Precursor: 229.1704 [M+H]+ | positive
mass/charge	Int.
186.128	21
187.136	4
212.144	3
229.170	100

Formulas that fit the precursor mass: C15H20N2 (+2.1 ppm), C12H21FN2O (-2.9 ppm), C5H18F2N8 (+3.8 ppm)
What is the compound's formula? C15H20N2
Determine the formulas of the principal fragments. 187.136 C13H17N+; 186.128 C13H16N+
SMILES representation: C12CCCC1CN1CCNCc3cccc2c31
What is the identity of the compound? Vabicaserin
Instrument: Orbitrap ID-X
Energy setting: NCE 20
